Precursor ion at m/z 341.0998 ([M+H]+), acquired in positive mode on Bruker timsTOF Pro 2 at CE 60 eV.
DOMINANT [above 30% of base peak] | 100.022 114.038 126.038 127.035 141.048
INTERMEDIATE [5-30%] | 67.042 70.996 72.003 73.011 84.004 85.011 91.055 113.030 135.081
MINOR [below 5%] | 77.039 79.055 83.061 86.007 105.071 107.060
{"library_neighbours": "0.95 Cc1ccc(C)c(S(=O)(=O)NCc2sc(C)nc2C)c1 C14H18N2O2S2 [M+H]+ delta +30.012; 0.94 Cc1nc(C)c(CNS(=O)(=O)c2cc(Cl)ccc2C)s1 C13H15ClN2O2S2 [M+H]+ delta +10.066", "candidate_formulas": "C15H20N2O3S2 (+2.9 ppm), C14H22ClFO4S (+4.1 ppm), C12H18F2N2O5S (+6.1 ppm); 93 CHNOPSFCl formulas within 10 ppm", "formula": "C15H20N2O3S2", "precursor_ion": "C15H21N2O3S2+", "smiles": "c1(OC)cc(C)c(S(=O)(=O)NCc2sc(C)nc2C)cc1C", "name": "N-[(2,4-dimethyl-1,3-thiazol-5-yl)methyl]-4-methoxy-2,5-dimethylbenzene-1-sulfonamide"}
